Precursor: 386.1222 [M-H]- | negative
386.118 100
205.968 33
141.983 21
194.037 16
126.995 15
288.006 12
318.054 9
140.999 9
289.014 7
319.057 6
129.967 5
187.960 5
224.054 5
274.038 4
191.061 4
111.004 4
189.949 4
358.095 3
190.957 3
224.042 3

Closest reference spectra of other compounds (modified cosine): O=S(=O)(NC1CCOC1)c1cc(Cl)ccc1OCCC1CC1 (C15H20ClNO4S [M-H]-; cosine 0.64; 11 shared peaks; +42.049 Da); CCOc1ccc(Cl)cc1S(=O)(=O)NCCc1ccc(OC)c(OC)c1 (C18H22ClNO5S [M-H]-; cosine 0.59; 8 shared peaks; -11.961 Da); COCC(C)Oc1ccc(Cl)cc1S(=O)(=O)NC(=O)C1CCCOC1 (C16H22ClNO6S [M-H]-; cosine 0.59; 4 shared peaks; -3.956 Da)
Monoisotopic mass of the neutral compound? 387.1271
Write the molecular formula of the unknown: C18H26ClNO4S
Which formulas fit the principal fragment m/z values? 205.968 C6H5ClNO3S-; 190.957 C6H4ClO3S-; 189.949 C6H3ClO3S-; 187.960 C6H3ClNO2S-; 126.995 C6H4ClO-
IHD? 6
Propose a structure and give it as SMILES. CCC1(NS(=O)(=O)c2cc(Cl)ccc2OCC2CCC2)CCOCC1
Can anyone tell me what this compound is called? 5-chloro-2-(cyclobutylmethoxy)-N-(4-ethyloxan-4-yl)benzene-1-sulfonamide
MS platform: Bruker timsTOF Pro 2
Collision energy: 40 eV
Collision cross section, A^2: 195.3
